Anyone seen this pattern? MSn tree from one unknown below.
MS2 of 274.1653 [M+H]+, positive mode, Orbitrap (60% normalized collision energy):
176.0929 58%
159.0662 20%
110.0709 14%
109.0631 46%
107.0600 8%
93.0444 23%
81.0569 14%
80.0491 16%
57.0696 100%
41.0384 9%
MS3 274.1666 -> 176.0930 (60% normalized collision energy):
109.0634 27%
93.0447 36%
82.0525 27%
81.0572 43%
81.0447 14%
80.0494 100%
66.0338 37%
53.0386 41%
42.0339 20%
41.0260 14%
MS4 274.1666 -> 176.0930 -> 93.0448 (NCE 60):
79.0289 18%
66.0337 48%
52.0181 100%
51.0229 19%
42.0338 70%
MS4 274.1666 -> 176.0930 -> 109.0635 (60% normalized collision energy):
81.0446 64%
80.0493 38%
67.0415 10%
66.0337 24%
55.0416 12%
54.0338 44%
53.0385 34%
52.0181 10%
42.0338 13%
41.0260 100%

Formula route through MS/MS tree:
C14H20N5O+ -(C6H10O)-> C8H10N5+ -(C3H5N3)-> C5H5N2+
Formula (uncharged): C14H19N5O. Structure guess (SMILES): n1nc(-n2nccc2NC(=O)CC(C)(C)C)ccc1C. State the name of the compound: 3,3-dimethyl-N-[1-(6-methylpyridazin-3-yl)-1H-pyrazol-5-yl]butanamide.
